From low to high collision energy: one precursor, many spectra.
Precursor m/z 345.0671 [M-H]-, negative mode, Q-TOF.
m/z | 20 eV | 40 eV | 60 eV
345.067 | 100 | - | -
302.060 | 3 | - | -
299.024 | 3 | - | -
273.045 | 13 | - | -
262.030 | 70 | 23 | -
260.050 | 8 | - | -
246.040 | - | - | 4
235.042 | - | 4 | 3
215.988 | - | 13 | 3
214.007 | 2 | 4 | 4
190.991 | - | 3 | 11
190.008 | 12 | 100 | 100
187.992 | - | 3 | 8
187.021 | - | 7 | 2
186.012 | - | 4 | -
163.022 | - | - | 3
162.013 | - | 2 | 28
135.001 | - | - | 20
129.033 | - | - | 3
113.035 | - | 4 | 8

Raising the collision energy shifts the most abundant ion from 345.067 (C15H13N4O4S-) to 190.008 (C8H4N3OS-).
1. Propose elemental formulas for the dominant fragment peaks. 273.045 C12H9N4O2S-, 262.030 C11H8N3O3S-, 215.988 C9H2N3O2S-, 190.991 C8H3N2O2S-, 190.008 C8H4N3OS-, 162.013 C7H4N3S-
2. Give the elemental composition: C15H14N4O4S
3. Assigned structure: c1c(NC(=O)c2cc(C)no2)ccc2nc(NC(=O)OCC)sc12
4. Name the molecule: ethyl N-[6-(3-methyl-1,2-oxazole-5-amido)-1,3-benzothiazol-2-yl]carbamate
